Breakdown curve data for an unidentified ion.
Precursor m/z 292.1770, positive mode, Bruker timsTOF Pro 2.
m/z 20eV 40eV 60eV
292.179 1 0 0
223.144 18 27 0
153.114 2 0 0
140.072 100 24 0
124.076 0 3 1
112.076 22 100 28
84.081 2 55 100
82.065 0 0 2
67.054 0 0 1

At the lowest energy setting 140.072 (C7H10NO2+) is the base peak; at the highest, 84.081 (C5H10N+) is.
Q: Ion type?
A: [M+H]+
Q: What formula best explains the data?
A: C14H21N5O2
Q: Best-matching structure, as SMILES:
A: O=C1CCCCN1CC(=O)N1CCCC1Cn1ccnn1
